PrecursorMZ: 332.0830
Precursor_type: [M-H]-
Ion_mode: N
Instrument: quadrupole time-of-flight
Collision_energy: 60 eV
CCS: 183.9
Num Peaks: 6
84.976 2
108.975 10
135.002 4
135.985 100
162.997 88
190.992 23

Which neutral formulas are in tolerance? C14H15N5O3S (+2.1 ppm), C11H19ClF3N3OS (+4.0 ppm), C21H16ClNO (-5.3 ppm), C9H21FN3O5PS (-6.2 ppm), C10H17F2NO9 (+9.4 ppm); 76 CHNOPSFCl formulas within 10 ppm. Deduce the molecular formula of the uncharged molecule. C14H15N5O3S. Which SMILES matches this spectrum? CCOc1ccc2nc(NC(=O)Cn3ncn(C)c3=O)sc2c1.
